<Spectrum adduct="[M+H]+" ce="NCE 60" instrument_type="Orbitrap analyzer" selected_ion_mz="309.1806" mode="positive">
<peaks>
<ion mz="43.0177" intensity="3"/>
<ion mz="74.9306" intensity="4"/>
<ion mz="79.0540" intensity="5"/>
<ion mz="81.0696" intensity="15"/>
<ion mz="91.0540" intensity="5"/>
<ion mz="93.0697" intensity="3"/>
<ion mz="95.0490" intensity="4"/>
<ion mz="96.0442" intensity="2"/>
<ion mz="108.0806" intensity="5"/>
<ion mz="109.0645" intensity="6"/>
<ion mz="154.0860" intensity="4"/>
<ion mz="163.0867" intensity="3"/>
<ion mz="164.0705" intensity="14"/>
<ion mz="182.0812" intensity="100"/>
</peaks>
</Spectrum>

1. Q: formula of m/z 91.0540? C7H7+
2. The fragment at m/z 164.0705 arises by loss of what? C7H15NO2
3. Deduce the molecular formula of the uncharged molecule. C16H24N2O4
4. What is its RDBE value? 6
5. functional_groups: amide; alcohol; pyridine
6. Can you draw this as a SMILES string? CCc1[nH]c(=O)c(C(=O)NC2(CCO)CCOCC2)cc1C
